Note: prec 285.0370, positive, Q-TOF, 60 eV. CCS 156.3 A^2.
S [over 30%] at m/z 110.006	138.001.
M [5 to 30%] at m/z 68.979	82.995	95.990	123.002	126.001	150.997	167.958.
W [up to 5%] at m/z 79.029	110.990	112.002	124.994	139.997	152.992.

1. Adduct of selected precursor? [M+H]+
2. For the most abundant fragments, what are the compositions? 167.958 C6H2NOS2+; 150.997 C6H3N2OS+; 123.002 C5H3N2S+; 68.979 C3HS+
3. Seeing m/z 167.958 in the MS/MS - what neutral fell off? C5H11NO2
4. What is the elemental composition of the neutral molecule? C11H12N2O3S2
5. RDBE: 7
6. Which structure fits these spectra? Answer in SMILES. CCn1c(SCC(=O)OC)nc2ccsc2c1=O
7. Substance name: methyl 2-({3-ethyl-4-oxo-3H,4H-thieno[3,2-d]pyrimidin-2-yl}sulfanyl)acetate
